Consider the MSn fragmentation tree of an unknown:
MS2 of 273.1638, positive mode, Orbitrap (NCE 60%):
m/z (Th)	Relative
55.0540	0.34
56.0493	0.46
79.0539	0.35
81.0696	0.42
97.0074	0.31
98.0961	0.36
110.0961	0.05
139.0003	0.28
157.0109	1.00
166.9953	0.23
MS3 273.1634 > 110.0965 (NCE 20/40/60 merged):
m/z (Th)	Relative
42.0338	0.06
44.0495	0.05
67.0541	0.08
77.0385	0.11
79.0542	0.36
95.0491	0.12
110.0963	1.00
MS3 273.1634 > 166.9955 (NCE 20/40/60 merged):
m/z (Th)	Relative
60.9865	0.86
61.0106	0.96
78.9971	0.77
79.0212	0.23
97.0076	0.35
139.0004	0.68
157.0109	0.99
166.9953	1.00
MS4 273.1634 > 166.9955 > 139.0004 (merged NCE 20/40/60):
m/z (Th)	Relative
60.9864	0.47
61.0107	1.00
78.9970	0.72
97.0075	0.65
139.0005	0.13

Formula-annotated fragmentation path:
C13H25N2O2S+ -(C6H13NO2S)-> C7H12N+
ADDUCT	[M+H-H2O]+
FORMULA	C13H26N2O3S
SMILES	CC1CCN(S(=O)(=O)N(C)CC2(O)CCCC2)CC1
